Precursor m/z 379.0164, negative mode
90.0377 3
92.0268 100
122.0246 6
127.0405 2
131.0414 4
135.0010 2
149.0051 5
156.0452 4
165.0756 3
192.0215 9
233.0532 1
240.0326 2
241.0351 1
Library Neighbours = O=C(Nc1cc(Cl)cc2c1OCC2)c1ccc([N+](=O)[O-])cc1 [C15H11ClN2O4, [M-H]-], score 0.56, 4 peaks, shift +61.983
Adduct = [M-H]-
Candidate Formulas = C12H9ClF4N6S (+0.7 ppm), C16H13ClN2O5S (+0.8 ppm), C9H19Cl2N4O4PS (-1.3 ppm), C12H13ClN2O10 (-5.8 ppm), C11H5FN8O7 (-7.5 ppm); 205 CHNOPSFCl formulas within 10 ppm
Formula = C16H13ClN2O5S
Fragments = 192.0215 C10H7ClNO-, 156.0452 C10H6NO-, 149.0051 C8H5OS-, 122.0246 C6H4NO2-
Smiles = CN(C(=O)c1cccc([N+](=O)[O-])c1)C1CS(=O)(=O)c2ccc(Cl)cc21
Name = N-(5-chloro-1,1-dioxo-2,3-dihydro-1lambda6-benzothiophen-3-yl)-N-methyl-3-nitrobenzamide
Instrument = Bruker timsTOF Pro 2
Collision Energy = 60 eV
Ccs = 178.0
